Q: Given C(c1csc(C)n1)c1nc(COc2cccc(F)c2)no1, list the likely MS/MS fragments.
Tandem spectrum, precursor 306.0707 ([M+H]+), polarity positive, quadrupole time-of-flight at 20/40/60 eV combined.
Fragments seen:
Abundant, above 30% of base peak at m/z 95.030 [C6H4F+],112.022,140.017,150.036,167.062 [C8H8FN2O+].
Less abundant, 5-30% at m/z 70.996,75.024,97.045 [C6H6F+],122.041,125.041 [C7H6FO+],138.036,306.071 [C14H13FN3O2S+].
CCS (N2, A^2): 163.8
